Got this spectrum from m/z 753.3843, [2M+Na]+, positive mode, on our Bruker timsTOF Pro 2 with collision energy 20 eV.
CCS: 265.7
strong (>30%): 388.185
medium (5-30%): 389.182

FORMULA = C19H23N7O
